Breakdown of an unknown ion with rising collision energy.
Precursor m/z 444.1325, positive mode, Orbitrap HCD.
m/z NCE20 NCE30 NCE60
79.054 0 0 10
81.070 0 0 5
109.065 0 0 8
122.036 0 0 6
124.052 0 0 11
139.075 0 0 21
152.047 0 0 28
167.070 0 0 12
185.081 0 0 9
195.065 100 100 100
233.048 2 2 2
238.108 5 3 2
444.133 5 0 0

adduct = [M+H]+
formula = C22H22ClN3O5
smiles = COc1cc(C(=O)NCCn2nc(-c3ccc(Cl)cc3)ccc2=O)cc(OC)c1OC
